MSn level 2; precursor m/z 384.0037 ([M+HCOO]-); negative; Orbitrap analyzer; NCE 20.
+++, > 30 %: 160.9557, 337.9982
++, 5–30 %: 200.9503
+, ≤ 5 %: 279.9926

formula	C15H11Cl2NO4
smiles	O=C(COc1ccc(Cl)cc1Cl)Nc1ccc2c(c1)OCO2
